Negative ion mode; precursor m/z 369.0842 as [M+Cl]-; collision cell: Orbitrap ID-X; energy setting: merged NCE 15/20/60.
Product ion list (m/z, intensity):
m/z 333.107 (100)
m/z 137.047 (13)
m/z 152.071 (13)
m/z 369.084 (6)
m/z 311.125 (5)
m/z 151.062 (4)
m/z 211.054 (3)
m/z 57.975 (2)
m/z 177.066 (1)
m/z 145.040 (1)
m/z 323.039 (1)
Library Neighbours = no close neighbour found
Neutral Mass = 334.1151
Formula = C17H19FN2O2S
Rdbe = 9
Groups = methoxy; aniline nitrogen; benzene ring; aryl fluoride
Smiles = c1(OC)cc(NC(=S)NCCc2ccc(F)cc2)cc(OC)c1
